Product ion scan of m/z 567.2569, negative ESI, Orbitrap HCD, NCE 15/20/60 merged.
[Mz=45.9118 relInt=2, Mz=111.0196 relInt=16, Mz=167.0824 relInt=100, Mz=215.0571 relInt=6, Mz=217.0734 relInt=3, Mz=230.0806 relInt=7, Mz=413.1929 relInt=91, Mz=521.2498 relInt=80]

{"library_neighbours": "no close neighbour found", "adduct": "[M+HCOO]-", "candidate_formulas": "C30H39ClN4S (+0.6 ppm), C27H34N6O5 (-0.7 ppm), C25H47O5PS2 (-3.0 ppm), C21H39ClN6O7 (+3.5 ppm), C22H35ClF4N8 (-4.3 ppm); 136 CHNOPSFCl formulas within 5 ppm", "formula": "C27H34N6O5", "fragments": "521.2498 C27H33N6O5-, 413.1929 C20H25N6O4-, 217.0734 C10H9N4O2-, 215.0571 C10H7N4O2-, 167.0824 C8H11N2O2-", "smiles": "c12cc(OC)c(OC)cc1nc(N1CCN(C(=O)OCc3ccccc3)C(C(=O)NC(C)(C)C)C1)nc2N"}
